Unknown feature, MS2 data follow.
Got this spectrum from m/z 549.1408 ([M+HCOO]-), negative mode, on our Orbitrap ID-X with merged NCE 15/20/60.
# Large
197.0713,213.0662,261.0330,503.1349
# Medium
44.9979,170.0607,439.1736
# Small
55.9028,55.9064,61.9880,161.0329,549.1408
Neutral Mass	504.1443
Precursor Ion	C25H24F3N4O5S-
Fragments	503.1349 C24H22F3N4O3S-
Neutral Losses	CH2O2 (formic acid from the adduct) to 503.1349
Formula	C24H23F3N4O3S
Rdbe	14
Groups	amide, sulfone, benzene ring, pyridine, trifluoromethyl
Name	CCR6 inhibitor 1
Smiles	NC(=O)c1cc(-c2ccc(S(=O)(=O)C3CCC(Nc4ccc(C(F)(F)F)cn4)CC3)cc2)ccn1
